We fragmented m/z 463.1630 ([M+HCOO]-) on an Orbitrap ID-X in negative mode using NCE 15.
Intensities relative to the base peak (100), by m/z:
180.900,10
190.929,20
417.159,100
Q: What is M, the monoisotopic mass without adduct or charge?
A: 418.1641
Q: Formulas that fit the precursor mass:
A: C23H22N4O4 (+1.7 ppm), C15H32ClFN4O2S2 (+2.1 ppm), C13H28F2N6O3S2 (+3.7 ppm), C15H33Cl2N4O3P (-4.6 ppm); 79 CHNOPSFCl formulas within 5 ppm
Q: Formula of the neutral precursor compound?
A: C23H22N4O4
Q: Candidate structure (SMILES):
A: COc1cc(C(=O)Nc2ccc(-c3cn4ccc(C)nc4n3)cc2)cc(OC)c1OC
